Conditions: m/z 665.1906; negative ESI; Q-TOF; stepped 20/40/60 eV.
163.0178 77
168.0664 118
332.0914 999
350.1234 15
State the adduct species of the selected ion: [2M-H]-
State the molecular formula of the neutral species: C15H15F4NO3
Fragment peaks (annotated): 332.0914 C15H14F4NO3-, 168.0664 C8H10NO3-, 163.0178 C7H3F4-
Give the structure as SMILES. C1CC(C(=O)O)CCC1NC(=O)c1ccc(F)cc1C(F)(F)F
What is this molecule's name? 4-[4-fluoro-2-(trifluoromethyl)benzamido]cyclohexane-1-carboxylic acid
